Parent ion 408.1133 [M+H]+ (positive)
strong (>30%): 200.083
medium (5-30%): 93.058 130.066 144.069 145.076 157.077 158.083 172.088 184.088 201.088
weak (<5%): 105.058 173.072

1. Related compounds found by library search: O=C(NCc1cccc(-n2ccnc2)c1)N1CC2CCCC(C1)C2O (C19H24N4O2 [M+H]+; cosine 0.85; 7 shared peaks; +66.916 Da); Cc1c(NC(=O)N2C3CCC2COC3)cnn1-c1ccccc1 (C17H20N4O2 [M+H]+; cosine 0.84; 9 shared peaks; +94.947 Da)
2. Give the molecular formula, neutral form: C20H17N5O3S
3. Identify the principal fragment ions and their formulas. 200.083 C11H10N3O+, 157.077 C10H9N2+, 144.069 C9H8N2+
4. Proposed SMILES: Cc1cc(Oc2ncccn2)ccc1NS(=O)(=O)c1cnn(-c2ccccc2)c1
5. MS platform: Bruker timsTOF Pro 2
6. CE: 40 eV
7. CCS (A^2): 187.3
